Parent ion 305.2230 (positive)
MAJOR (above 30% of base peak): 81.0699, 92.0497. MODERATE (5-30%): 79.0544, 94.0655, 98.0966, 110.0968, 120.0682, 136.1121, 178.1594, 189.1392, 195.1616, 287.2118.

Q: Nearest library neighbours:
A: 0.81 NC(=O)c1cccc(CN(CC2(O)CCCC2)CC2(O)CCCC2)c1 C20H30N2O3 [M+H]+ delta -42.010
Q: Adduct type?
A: [M+H]+
Q: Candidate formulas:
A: C18H28N2O2 (+2.1 ppm), C13H29ClN6 (+4.9 ppm), C13H26F2N6 (-9.8 ppm); 9 CHNOPSFCl formulas within 10 ppm
Q: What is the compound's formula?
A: C18H28N2O2
Q: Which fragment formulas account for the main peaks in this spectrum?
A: 189.1392 C12H17N2+, 110.0968 C7H12N+, 94.0655 C6H8N+, 92.0497 C6H6N+, 81.0699 C6H9+
Q: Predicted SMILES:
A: OC1(CN(Cc2cccnc2)CC2(O)CCCC2)CCCC1
Q: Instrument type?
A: Bruker timsTOF Pro 2
Q: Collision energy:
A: 40 eV
Q: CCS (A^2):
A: 172.7
